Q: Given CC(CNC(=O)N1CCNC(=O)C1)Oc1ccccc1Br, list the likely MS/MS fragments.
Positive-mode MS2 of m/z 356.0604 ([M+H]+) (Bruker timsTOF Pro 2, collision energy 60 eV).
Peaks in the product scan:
+++ (over 30%): 99.056 [C4H7N2O+]. ++ (5 to 30%): 70.030 [C3H4NO+]; 127.087 [C6H11N2O+]; 139.087 [C7H11N2O+]. + (up to 5%): 72.045 [C3H6NO+]; 73.076 [C3H9N2+].
CCS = 173.7
